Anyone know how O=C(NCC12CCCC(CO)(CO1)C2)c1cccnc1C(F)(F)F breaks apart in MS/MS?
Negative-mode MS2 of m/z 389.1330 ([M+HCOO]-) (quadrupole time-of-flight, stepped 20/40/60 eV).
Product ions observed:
[146.022,31] = C6H3F3N-
[196.097,32] = C10H14NO3-
[343.127,100] = C16H18F3N2O3-
CCS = 182.2
